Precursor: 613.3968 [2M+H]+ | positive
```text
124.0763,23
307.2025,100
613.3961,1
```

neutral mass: 306.1943
formula: C17H26N2O3
fragments: 307.2025 C17H27N2O3+; 124.0763 C7H10NO+
rdbe: 6
smiles: C(C)(C)(CNC(=O)NC1CC1c1ccco1)C1CCOCC1
instrument: Bruker timsTOF Pro 2
collision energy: 20 eV
ccs: 249.1
